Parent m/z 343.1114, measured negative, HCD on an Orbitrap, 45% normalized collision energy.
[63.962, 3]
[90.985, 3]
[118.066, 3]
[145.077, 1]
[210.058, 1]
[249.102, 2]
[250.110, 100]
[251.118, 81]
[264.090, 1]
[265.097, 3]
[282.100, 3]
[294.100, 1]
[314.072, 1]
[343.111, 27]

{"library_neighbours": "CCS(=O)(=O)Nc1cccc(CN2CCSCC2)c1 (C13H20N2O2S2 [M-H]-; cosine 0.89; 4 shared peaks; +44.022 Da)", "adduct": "[M-H]-", "formula": "C18H20N2O3S", "smiles": "CCS(=O)(=O)Nc1ccc2c(c1)CN(C(=O)c1ccccc1)CC2"}
